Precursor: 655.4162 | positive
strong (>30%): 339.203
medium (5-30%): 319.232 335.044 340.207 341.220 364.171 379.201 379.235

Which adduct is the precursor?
[2M+Na]+
Anyone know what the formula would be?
C19H28N2O2
MS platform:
Bruker timsTOF Pro 2
Collision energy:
20 eV
CCS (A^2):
253.2
